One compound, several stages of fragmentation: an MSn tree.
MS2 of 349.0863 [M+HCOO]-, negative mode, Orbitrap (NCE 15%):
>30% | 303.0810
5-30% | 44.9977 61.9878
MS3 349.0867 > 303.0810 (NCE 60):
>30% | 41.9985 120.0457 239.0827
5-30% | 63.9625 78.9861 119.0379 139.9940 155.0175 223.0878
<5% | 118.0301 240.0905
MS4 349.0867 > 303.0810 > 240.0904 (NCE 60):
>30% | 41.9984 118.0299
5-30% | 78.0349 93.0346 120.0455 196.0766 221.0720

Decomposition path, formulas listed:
C16H17N2O5S- -(CH2O2)-> C15H15N2O3S-
Question: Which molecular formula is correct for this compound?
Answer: C15H16N2O3S
Question: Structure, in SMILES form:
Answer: CS(=O)(=O)c1ccc(NCc2ccc(C(N)=O)cc2)cc1
